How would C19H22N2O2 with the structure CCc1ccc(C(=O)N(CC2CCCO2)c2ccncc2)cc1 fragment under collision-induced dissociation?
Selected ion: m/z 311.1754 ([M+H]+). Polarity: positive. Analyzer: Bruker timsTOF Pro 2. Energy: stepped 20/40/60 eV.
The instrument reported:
216.139 <100>, 85.065 <94>, 133.065 <49>, 311.176 <38>, 105.070 <27>, 79.054 <18>, 77.039 <15>, 103.055 <14>
Ion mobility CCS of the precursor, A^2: 179.4
